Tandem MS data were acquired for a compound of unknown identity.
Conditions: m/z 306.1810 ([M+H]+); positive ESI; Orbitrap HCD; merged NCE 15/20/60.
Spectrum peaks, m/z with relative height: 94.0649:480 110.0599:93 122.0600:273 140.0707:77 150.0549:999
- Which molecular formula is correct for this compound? C16H23N3O3
- In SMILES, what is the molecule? Cc1ccn(CC(=O)N2CCNC(=O)C2CC(C)C)c(=O)c1
